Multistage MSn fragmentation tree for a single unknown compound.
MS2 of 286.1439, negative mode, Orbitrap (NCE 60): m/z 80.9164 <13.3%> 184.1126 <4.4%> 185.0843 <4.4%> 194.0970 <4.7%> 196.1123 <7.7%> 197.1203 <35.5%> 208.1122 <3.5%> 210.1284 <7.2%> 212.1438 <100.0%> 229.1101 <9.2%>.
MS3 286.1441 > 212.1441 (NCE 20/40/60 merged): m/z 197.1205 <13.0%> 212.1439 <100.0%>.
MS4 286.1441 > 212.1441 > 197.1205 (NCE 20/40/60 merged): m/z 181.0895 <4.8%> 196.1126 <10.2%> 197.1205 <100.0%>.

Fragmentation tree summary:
C17H20NO3- -(C2H2O3)-> C15H18N- -(CH3)-> C14H15N-
Q: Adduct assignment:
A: [M-H]-
Q: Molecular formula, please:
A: C17H21NO3
Q: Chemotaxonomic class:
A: Organoheterocyclic compounds > Indoles and derivatives > Indolyl carboxylic acids and derivatives
Q: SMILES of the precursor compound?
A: CCc1cccc2c3c([nH]c12)C(CC)(CC(=O)O)OCC3
Q: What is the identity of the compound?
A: etodolac
